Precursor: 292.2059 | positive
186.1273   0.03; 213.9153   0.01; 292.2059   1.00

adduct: [M+H-H2O]+
formula: C21H27NO
smiles: Cc1cc(C)cc(C(O)(c2cc(C)cc(C)c2)C2CCCN2)c1
instrument: Orbitrap ID-X
collision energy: 20% (normalized)
